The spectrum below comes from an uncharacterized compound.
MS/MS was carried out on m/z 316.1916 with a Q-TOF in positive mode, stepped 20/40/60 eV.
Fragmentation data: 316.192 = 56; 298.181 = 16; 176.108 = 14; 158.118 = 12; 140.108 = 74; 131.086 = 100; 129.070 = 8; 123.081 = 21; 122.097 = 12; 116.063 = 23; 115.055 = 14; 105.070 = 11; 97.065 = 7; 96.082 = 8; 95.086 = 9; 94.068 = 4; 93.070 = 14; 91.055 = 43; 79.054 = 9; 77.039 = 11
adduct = [M+H]+
neutral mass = 315.1834
formula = C19H25NO3
groups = amide, alcohol, benzene ring
smiles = O=C(Cc1cccc(C2CC2)c1)NC1CC(O)C12CCOCC2
